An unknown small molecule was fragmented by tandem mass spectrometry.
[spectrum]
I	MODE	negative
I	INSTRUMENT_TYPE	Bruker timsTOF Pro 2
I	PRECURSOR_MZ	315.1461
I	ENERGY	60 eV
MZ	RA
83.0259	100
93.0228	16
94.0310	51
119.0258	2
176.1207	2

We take [M-H]-, so the intact neutral weighs 315.1461 + 1.0073 = 316.1534 Da.
Taking C16H20N4O3 from the 37 candidates at 10 ppm (-0.5 ppm error, RDBE 9).
Fragment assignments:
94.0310 C5H4NO-, loss of C11H15N3O2
83.0259 C3H3N2O-, loss of C13H16N2O2
Fragmentation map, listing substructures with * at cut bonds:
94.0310 *c1ccc(O)nc1
83.0259 *c1noc(C)n1
The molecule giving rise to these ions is Cc1nc(C2(NC(=O)c3ccc(O)nc3)CCCCCC2)no1 (C16H20N4O3).
